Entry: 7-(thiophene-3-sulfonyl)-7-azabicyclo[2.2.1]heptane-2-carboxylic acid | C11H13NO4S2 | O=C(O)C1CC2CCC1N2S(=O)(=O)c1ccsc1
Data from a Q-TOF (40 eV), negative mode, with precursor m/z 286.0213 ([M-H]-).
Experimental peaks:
(77.965,97)|(80.049,20)|(82.995,276)|(94.066,340)|(96.003,69)|(96.998,22)|(97.011,145)|(98.991,25)|(123.015,120)|(124.022,577)|(137.030,267)|(146.958,545)|(161.969,950)|(178.069,38)|(187.985,999)|(194.065,23)|(200.993,27)|(242.032,109)|(286.020,68)
